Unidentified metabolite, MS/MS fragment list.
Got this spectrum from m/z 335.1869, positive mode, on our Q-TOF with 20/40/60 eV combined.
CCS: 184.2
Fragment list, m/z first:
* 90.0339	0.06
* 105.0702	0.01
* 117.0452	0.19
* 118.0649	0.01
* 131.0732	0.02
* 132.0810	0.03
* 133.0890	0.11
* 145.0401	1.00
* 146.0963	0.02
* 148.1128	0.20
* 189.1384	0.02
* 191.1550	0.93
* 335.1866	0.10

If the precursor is [M+H]+, then M = 335.1869 - 1.0073 = 334.1796 Da.
10 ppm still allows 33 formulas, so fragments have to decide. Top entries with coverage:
C20H22N4O +0.8 ppm, 100%
C17H23FN4O2 -2.6 ppm, 100%
C18H27N2O2P -4.2 ppm, 100%
C19H27ClN2O -4.7 ppm, 100%
C17H26N4OS -9.3 ppm, 100%
Result: C20H22N4O (+0.8 ppm, RDBE 12). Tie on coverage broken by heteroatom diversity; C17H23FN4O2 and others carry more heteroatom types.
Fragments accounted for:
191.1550 C12H19N2+, loss of C8H4N2O
148.1128 C10H14N+, loss of C10H9N3O
145.0401 C8H5N2O+, loss of C12H18N2
133.0890 C9H11N+, loss of C11H12N3O
132.0810 C9H10N+, loss of C11H13N3O
117.0452 C7H5N2+, loss of C13H18N2O
Formula C20H22N4O - structure Cc1cccc(N2CCN(C(=O)c3c[nH]c4ncccc34)CC2)c1C.
